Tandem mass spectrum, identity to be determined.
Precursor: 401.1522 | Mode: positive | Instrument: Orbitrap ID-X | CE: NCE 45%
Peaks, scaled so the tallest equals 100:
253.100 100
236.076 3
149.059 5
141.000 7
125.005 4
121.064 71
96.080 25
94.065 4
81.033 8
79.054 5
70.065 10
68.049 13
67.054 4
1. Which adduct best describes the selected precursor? [M+H]+
2. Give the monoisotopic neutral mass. 400.1457
3. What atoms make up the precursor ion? C21H25N2O4S+
4. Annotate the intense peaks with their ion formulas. 253.100 C12H17N2O2S+; 121.064 C8H9O+; 96.080 C6H10N+; 70.065 C4H8N+; 68.049 C4H6N+
5. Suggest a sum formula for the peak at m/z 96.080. C6H10N+
6. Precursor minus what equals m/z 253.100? C9H8O2
7. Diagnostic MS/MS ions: 70.065 = pyrrolinium (proline/pyrrolidine immonium)
8. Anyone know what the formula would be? C21H24N2O4S
9. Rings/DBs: 11
10. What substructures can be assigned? amide, methoxy, sulfonamide, benzene ring, piperidine, pyrrolidine
11. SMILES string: COc1cccc(CC(=O)N2CC3CC2CC3NS(=O)(=O)c2ccccc2)c1
